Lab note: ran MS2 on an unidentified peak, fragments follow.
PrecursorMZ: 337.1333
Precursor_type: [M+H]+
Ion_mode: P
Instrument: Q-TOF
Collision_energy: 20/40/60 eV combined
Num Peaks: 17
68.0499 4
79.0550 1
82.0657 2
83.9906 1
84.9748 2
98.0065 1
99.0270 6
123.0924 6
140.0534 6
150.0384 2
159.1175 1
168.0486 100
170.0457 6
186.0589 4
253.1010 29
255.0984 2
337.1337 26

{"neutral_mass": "336.1256", "precursor_ion": "C15H21N4O3S+", "fragments": "253.1010 C12H17N2O2S+, 168.0486 C8H10NOS+, 140.0534 C7H10NS+", "formula": "C15H20N4O3S", "rdbe": "8", "groups": "amide; alcohol; pyrrolidine; thiazole", "smiles": "c1(C(=O)N2CC(O)CC2c2nc(C)no2)csc(CC(C)C)n1"}
